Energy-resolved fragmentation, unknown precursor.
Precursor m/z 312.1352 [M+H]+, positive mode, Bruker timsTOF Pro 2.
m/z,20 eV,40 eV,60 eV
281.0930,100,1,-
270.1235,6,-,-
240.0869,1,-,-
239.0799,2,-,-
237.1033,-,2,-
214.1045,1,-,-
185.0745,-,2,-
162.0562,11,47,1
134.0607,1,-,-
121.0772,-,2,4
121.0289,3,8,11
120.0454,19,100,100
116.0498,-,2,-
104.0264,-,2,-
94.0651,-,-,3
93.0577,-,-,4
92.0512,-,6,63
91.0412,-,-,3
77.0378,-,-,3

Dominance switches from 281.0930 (C16H13N2O3+) to 120.0454 (C7H6NO+) across the collision energy range.
Label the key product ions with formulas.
281.0930 C16H13N2O3+, 162.0562 C9H8NO2+, 120.0454 C7H6NO+, 92.0512 C6H6N+
Proposed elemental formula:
C17H17N3O3
Identify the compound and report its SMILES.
CNC(=O)c1ccc(NC(=O)c2ccc(NC(C)=O)cc2)cc1
Any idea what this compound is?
4-(4-acetamidobenzamido)-N-methylbenzamide
